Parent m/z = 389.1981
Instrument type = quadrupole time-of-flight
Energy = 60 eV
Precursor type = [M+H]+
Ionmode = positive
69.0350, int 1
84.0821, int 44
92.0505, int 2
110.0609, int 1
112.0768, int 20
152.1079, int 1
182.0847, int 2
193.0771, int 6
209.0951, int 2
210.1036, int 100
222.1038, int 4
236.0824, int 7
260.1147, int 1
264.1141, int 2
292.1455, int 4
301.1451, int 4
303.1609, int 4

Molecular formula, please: C23H24N4O2
Fragment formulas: 303.1609 C19H19N4+; 301.1451 C19H17N4+; 236.0824 C14H10N3O+; 222.1038 C14H12N3+; 210.1036 C13H12N3+; 193.0771 C13H9N2+; 112.0768 C6H10NO+; 84.0821 C5H10N+
Which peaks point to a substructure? 84.0821 = tetrahydropyridinium (piperidine type)
Determine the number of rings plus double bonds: 14
Resolved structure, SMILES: O=C(Nc1cccc(-c2nc3ccccc3[nH]2)c1)C1CCCN(C(=O)C2CC2)C1
Record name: N-[3-(1H-1,3-benzodiazol-2-yl)phenyl]-1-cyclopropanecarbonylpiperidine-3-carboxamide
